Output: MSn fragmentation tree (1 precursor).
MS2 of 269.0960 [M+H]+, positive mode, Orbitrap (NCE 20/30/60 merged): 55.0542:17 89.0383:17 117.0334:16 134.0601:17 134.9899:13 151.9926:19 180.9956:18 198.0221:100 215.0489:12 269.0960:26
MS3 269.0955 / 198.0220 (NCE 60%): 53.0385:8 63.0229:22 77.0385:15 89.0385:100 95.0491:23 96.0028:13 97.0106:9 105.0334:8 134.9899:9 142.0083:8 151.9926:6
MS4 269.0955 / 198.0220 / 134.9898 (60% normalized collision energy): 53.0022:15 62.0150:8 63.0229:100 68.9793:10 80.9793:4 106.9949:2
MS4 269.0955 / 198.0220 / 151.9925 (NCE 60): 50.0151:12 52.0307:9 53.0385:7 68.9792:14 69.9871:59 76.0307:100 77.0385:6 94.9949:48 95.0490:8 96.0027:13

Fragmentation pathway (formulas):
C12H17N2O3S+, minus C4H9N gives C8H8NO3S+, minus CH5NO2 gives C7H3OS+
C12H17N2O3S+, minus C4H9N gives C8H8NO3S+, minus CH4NO gives C7H4O2S+
FORMULA	C12H16N2O3S
SMILES	Cc1ccc(S(N)(=O)=O)c(C(=O)NCC2CC2)c1
